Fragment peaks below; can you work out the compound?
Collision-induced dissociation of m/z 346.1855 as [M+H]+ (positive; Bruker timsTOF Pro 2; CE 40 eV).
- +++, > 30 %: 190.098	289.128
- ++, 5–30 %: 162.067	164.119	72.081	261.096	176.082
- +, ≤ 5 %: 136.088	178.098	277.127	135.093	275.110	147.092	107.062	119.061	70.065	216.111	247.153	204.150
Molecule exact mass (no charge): 345.1776. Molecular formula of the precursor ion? C15H23F3N5O+. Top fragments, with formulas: 289.128 C12H16F3N4O+; 261.096 C10H12F3N4O+; 190.098 C10H12N3O+; 162.067 C8H8N3O+; 72.081 C4H10N+. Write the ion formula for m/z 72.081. C4H10N+. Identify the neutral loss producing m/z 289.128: C3H7N. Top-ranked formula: C15H22F3N5O. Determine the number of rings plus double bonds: 6. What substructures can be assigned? tertiary amine; aniline nitrogen; urea; pyridine; trifluoromethyl. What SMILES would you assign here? CN1CCCN(c2ccc(CNC(=O)NCC(F)(F)F)cn2)CC1.
